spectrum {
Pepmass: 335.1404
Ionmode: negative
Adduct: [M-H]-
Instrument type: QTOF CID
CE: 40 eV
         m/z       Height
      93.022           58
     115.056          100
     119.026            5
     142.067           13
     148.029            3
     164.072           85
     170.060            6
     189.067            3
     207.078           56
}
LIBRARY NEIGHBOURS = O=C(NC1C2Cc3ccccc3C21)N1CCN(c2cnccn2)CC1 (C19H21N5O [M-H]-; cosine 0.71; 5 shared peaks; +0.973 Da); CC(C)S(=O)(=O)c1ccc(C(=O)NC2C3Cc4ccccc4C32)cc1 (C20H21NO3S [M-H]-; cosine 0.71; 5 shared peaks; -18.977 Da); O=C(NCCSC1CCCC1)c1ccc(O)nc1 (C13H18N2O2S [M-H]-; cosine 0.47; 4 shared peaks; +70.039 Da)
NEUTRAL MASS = 336.1474
CANDIDATE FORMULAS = C20H20N2O3 (+0.8 ppm), C18H22F2N2S (+1.5 ppm), C17H21FN2O4 (-2.6 ppm), C10H21ClF4N6 (+7.3 ppm); 53 CHNOPSFCl formulas within 10 ppm
FORMULA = C20H20N2O3
SMILES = O=C(NC1C2Cc3ccccc3C21)c1ccnc(OC2CCOC2)c1
